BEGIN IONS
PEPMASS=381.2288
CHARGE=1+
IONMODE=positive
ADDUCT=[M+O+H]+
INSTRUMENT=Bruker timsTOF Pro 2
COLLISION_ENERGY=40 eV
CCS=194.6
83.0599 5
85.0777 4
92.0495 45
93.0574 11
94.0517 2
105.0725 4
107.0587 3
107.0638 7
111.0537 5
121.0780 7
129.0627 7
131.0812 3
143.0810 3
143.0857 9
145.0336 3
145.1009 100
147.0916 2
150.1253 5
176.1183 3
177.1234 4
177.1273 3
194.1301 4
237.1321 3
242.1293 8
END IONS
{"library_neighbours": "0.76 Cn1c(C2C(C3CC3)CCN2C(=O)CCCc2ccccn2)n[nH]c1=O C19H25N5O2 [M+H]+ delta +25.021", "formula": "C22H28N4O", "smiles": "Cc1ccc2c(c1)C(NC(=O)N1CCN(Cc3cccnc3)CC1)CCC2", "name": "N-(7-methyl-1,2,3,4-tetrahydronaphthalen-1-yl)-4-[(pyridin-3-yl)methyl]piperazine-1-carboxamide"}
